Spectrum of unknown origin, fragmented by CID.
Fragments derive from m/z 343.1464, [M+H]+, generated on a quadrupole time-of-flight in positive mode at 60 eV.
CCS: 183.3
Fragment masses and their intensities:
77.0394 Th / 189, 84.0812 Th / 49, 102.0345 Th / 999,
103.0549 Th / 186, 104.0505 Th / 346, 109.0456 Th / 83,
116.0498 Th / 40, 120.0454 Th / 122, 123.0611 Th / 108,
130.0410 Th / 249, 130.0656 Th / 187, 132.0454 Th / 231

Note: [M+H]+ assumed; M = 343.1464 - 1.0073 = 342.1391 Da.
Elemental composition C19H19FN2O3 (+3.4 ppm, RDBE 11), picked from 65 formulas within 10 ppm.
Observed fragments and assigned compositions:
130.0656 C9H8N+, loss of C10H12FNO3
130.0410 C9H6O+, loss of C10H14FN2O2
123.0611 C8H8F+, loss of C11H12N2O3
116.0498 C8H6N+, loss of C11H14FNO3
109.0456 C7H6F+, loss of C12H14N2O3; fluorobenzyl
84.0812 C5H10N+, loss of C14H10FNO3
Which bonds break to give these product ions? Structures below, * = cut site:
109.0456 *Cc1c(*)cccc1F
Identity: 4-[3-(6-fluoro-2,3,4,5-tetrahydro-1,4-benzoxazepin-4-yl)-2-hydroxypropoxy]benzonitrile, C19H19FN2O3, structure N#Cc1ccc(OCC(O)CN2CCOc3cccc(F)c3C2)cc1.
